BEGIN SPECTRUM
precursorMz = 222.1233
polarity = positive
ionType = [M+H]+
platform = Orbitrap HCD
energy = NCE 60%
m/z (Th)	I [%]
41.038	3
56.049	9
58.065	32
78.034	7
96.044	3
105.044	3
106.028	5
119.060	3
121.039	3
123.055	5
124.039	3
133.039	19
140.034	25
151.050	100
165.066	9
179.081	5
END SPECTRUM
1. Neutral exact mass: 221.1164
2. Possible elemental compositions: C11H15N3O2 (-1.8 ppm), C6H16ClN7 (+2.0 ppm)
3. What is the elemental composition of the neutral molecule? C11H15N3O2
4. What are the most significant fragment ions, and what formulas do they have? 165.066 C8H9N2O2+; 151.050 C7H7N2O2+; 133.039 C7H5N2O+; 123.055 C6H7N2O+; 106.028 C6H4NO+; 78.034 C5H4N+; 58.065 C3H8N+; 56.049 C3H6N+
5. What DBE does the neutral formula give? 6
6. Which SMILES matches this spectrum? O=C(O)c1ccc(N2CCCNCC2)nc1
